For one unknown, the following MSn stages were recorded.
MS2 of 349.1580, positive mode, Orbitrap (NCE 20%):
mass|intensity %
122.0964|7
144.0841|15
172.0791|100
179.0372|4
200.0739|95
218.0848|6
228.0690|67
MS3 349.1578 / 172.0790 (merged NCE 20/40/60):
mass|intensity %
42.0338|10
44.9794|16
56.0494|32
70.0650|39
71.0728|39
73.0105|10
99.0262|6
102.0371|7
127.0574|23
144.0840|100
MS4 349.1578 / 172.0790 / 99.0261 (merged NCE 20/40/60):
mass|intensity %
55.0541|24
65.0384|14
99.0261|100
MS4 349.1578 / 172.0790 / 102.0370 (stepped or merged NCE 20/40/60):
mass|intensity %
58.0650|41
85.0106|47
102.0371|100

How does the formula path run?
C18H25N2O3S+, minus C10H11NO2 gives C8H14NOS+, minus C3H7NO gives C5H7S+
C18H25N2O3S+, minus C10H11NO2 gives C8H14NOS+, minus C4H6O gives C4H8NS+
{"adduct": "[M+H]+", "formula": "C18H24N2O3S", "smiles": "CCC1SC(CC)C(=O)N(CC(=O)Nc2cccc(C)c2C)C1=O"}
